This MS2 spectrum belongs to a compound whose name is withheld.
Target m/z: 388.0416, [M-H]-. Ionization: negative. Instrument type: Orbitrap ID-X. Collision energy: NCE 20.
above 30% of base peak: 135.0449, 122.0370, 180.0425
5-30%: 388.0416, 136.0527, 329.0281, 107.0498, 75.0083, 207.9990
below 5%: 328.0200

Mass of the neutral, [M-H]- basis: 388.0416 + 1.0073 = 389.0489 Da
A 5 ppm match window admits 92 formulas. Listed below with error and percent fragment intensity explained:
C19H16ClNO4S +0.1 ppm, 100%
C10H12FN9O3S2 +0.1 ppm, 100%
C11H12ClN7O7 +0.5 ppm, 100%
C11H11F4N3O8 +1.7 ppm, 100%
C16H11N3O9 -1.7 ppm, 100%
Tied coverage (C19H16ClNO4S / C16H11N3O9). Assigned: C19H16ClNO4S | +0.1 ppm | RDBE 12
Product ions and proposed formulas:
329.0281 C17H12ClNO2S-, loss of C2H3O2
207.9990 C10H7ClNS-, loss of C9H8O4
135.0449 C8H7O2-, loss of C11H8ClNO2S
107.0498 C7H7O-, loss of C12H8ClNO3S
75.0083 C2H3O3-, loss of C17H12ClNOS
This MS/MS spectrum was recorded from Cc1cc(OCc2nc(-c3ccccc3Cl)cs2)ccc1OCC(=O)O, which has the formula C19H16ClNO4S.
